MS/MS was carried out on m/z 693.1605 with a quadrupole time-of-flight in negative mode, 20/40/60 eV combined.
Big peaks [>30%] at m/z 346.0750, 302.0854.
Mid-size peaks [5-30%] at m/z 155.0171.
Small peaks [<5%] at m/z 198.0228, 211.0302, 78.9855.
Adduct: [2M-H]-
Formula: C17H17NO5S
Fragments: 346.0750 C17H16NO5S-; 302.0854 C16H16NO3S-; 198.0228 C8H8NO3S-; 155.0171 C7H7O2S-
Groups: carboxylic acid; amide; sulfone; benzene ring
Smiles: CS(=O)(=O)c1cccc(C(=O)NC(Cc2ccccc2)C(=O)O)c1
